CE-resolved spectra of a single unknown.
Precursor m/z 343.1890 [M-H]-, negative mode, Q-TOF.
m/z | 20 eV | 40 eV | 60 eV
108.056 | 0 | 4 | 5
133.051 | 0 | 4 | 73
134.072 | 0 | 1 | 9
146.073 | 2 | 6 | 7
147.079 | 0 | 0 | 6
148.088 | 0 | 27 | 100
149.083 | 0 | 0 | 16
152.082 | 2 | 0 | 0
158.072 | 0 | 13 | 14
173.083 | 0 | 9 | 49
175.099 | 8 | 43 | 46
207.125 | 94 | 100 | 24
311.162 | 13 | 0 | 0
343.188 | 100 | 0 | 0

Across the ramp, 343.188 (C17H23N6O2-) is the base peak at the low end and 148.088 (C8H10N3-) at the high end.
Q: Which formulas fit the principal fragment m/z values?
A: 311.162 C16H19N6O-; 207.125 C10H15N4O-; 175.099 C9H11N4-; 173.083 C9H9N4-; 158.072 C9H8N3-; 149.083 C7H9N4-; 148.088 C8H10N3-; 133.051 C6H5N4-
Q: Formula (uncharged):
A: C17H24N6O2
Q: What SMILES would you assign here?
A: COC1CC(c2nc(C3CC3)n[nH]2)N(C(=O)Cn2nc(C)cc2C)C1
